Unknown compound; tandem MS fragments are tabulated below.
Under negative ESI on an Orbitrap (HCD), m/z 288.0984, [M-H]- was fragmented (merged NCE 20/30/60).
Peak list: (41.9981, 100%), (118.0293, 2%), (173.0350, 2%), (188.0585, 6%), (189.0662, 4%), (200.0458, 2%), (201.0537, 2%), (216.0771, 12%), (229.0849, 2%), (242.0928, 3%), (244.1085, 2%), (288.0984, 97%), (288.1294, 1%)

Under [M-H]-, neutral M equals 288.0984 + 1.0073 = 289.1057 Da.
Within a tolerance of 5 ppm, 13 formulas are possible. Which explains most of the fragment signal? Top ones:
C9H16ClN7O2 +1.0 ppm, 87%
C8H16N7O3P +1.6 ppm, 96%
C14H15N3O4 -2.0 ppm, 100%
C9H15F4N3O3 +2.5 ppm, 86%
Assigned: C14H15N3O4; ppm error -2.0; rings + double bonds 9.
Given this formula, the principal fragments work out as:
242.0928 C13H12N3O2-, loss of formic acid (or H2O + CO) (CH2O2)
216.0771 C11H10N3O2-, loss of C3H4O2
189.0662 C10H9N2O2-, loss of C4H5NO2
188.0585 C10H8N2O2-, loss of C4H6NO2
41.9981 CNO-, loss of C13H14N2O3
Output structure C1CCN(c2nc(-c3cccc(OC)c3)no2)C1C(=O)O, formula C14H15N3O4.
